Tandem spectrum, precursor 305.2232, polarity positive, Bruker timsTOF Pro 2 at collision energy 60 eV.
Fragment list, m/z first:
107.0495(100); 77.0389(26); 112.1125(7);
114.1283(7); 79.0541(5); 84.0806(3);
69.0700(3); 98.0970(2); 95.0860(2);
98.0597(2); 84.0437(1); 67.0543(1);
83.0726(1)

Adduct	[M+H]+
Formula	C18H28N2O2
Groups	phenol; urea; benzene ring; long alkyl chain
Smiles	CC(CCc1ccc(O)cc1)NC(=O)N1CCCCCCC1
